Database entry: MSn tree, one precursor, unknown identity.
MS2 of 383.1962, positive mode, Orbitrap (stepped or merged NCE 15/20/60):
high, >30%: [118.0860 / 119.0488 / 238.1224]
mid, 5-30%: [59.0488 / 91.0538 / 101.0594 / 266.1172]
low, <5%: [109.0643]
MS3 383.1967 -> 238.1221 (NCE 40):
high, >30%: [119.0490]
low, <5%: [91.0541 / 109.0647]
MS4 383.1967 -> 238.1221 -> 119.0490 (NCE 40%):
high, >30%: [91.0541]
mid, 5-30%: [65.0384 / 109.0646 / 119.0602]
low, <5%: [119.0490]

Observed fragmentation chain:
C22H27N2O4+ -(C6H11NO3)-> C16H16NO+ -(C8H9N)-> C8H7O+
{"adduct": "[M+H]+", "formula": "C22H26N2O4", "smiles": "COC(=O)CCCNC(=O)C(Cc1ccccc1)NC(=O)c1ccc(C)cc1"}
